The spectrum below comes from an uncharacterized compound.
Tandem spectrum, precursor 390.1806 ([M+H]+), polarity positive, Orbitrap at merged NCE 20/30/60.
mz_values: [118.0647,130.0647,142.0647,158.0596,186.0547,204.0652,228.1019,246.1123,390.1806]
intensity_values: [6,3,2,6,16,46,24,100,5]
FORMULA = C23H23N3O3
SMILES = CCCn1cc(-c2nc(-c3ccccc3OCC)no2)c(=O)c2cc(C)ccc21
